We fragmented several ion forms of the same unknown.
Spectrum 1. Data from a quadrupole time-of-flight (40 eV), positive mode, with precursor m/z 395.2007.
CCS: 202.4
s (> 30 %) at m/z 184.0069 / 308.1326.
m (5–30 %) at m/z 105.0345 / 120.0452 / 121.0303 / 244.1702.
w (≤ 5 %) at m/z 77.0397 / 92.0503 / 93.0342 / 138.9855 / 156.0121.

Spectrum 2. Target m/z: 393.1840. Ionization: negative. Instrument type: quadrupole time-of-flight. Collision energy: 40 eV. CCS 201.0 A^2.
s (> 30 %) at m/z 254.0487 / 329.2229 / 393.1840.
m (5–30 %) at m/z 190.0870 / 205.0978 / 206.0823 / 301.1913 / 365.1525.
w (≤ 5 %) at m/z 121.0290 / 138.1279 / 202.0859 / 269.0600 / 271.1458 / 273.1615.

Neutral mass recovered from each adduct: 394.1934 from 395.2007 as [M+H]+, 394.1913 from 393.1840 as [M-H]-.
Question: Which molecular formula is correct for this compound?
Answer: C20H30N2O4S
Question: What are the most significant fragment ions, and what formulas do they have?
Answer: from the [M+H]+ precursor, 308.1326 C16H22NO3S+; 184.0069 C7H6NO3S+; 120.0452 C7H6NO+; 105.0345 C7H5O+
Question: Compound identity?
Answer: N-(1-cyclobutylpentyl)-4-(morpholine-4-carbonyl)benzene-1-sulfonamide
Question: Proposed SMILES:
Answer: CCCCC(NS(=O)(=O)c1ccc(C(=O)N2CCOCC2)cc1)C1CCC1
